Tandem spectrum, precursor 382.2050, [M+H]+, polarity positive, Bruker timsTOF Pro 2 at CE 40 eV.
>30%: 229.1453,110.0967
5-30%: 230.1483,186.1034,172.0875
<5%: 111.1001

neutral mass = 381.1965
precursor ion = C21H25FN5O+
fragments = 229.1453 C13H17N4+; 172.0875 C10H10N3+; 110.0967 C7H12N+
formula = C21H24FN5O
rdbe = 12
smiles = CC(C(=O)Nc1ccc(C)cc1F)N1CCC(c2nnc3ccccn23)CC1
name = N-(2-fluoro-4-methylphenyl)-2-(4-{[1,2,4]triazolo[4,3-a]pyridin-3-yl}piperidin-1-yl)propanamide
